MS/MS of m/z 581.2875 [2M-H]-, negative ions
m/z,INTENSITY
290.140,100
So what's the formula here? C16H21NO4
Top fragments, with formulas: 290.140 C16H20NO4-
What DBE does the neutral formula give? 7
Which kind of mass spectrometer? Bruker timsTOF Pro 2
Collision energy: 20 eV
CCS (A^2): 232.4
